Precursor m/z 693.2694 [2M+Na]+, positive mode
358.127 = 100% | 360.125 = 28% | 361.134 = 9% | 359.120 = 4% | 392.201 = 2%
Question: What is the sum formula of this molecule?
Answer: C17H22ClN3O2
Question: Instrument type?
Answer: Bruker timsTOF Pro 2
Question: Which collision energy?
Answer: 20/40/60 eV combined
Question: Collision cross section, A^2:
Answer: 272.4
